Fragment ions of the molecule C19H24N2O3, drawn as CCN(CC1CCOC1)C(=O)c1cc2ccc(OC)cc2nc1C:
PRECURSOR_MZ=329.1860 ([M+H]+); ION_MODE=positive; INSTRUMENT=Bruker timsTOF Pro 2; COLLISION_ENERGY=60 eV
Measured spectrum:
mz	Abundance (%)
102.0467	7
115.0545	10
116.0507	7
129.0576	42
130.0420	5
131.0730	14
141.0577	18
145.0651	22
157.0527	45
159.0681	18
171.0681	5
172.0761	100
174.0896	5
187.0628	5
200.0709	5
202.0869	7
Ion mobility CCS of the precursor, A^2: 178.4
